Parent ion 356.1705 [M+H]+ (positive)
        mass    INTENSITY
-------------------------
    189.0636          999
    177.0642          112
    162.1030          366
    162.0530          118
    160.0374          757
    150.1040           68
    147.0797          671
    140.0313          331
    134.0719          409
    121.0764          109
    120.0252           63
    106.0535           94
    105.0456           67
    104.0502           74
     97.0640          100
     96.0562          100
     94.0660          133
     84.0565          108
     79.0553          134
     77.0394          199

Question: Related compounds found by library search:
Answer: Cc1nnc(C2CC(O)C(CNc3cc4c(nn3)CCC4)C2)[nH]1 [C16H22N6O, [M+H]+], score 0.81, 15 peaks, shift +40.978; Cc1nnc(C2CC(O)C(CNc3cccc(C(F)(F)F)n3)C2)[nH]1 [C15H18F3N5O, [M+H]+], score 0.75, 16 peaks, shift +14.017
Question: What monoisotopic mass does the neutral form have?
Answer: 355.1620
Question: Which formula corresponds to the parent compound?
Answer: C16H20F3N5O
Question: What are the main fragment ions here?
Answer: 189.0636 C8H8F3N2+; 162.1030 C9H12N3+; 160.0374 C7H5F3N+
Question: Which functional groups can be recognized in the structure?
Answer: alcohol; pyridine; trifluoromethyl
Question: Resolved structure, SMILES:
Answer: Cc1cc(C(F)(F)F)cc(NCC2CC(c3nnc(C)[nH]3)CC2O)n1
Question: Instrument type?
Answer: Bruker timsTOF Pro 2
Question: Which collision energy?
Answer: 60 eV
